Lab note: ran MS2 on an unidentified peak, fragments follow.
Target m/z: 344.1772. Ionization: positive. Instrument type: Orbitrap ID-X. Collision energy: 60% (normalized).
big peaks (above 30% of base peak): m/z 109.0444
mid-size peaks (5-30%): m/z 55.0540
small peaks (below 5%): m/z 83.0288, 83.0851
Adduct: [M+H]+
Neutral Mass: 343.1696
Precursor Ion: C19H23FN3O2+
Fragments: 109.0444 C7H6F+, 55.0540 C4H7+
Diagnostic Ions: 109.0444 = fluorobenzyl
Formula: C19H22FN3O2
Rdbe: 10
Groups: amide; benzene ring; aryl fluoride
Smiles: Cn1nc(C(=O)N(Cc2ccccc2F)C2CCCCC2)ccc1=O
